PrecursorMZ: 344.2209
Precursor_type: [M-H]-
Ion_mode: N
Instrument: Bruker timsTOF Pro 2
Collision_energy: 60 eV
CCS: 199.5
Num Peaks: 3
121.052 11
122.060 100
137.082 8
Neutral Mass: 345.2277
Precursor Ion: C17H26N7O-
Fragments: 137.082 C6H9N4-, 121.052 C5H5N4-
Formula: C17H27N7O
Rdbe: 8
Groups: urea; pyrazole; pyrimidine
Smiles: CN(C)c1ncc(NC(=O)NC(C)c2cn(C(C)(C)C)nc2C)cn1
Name: 3-[1-(1-tert-butyl-3-methyl-1H-pyrazol-4-yl)ethyl]-1-[2-(dimethylamino)pyrimidin-5-yl]urea
